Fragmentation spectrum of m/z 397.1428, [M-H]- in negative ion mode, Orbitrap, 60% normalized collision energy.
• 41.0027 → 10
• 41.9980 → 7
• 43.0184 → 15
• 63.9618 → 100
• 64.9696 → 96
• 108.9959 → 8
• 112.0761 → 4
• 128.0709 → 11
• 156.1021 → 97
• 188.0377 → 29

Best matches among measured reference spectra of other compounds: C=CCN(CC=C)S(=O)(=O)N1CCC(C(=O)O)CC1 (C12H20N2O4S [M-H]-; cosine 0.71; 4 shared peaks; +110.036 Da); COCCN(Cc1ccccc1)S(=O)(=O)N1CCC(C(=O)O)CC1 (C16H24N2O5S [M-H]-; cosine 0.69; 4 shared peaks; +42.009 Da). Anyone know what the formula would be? C18H26N2O6S. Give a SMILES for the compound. CCOC(=O)C1CCN(S(=O)(=O)CCNC(=O)c2ccc(OC)cc2)CC1.
